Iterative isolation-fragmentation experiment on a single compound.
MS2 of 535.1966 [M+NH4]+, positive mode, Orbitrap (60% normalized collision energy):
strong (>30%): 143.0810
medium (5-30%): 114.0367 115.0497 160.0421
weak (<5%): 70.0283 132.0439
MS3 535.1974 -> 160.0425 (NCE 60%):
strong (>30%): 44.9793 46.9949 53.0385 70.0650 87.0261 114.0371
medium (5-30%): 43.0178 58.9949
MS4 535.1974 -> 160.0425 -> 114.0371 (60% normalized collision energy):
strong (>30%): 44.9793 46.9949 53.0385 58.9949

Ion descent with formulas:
C23H31N6O7S+ -(C17H21N5O5)-> C6H10NO2S+ -(CH2O2)-> C5H8NS+
formula: C23H27N5O7S
class: Amino acids, peptides, and analogues
name: piperacillin
smiles: CCN1CCN(C(=O)NC(C(=O)NC2C(=O)N3C2SC(C)(C)C3C(=O)O)c2ccccc2)C(=O)C1=O
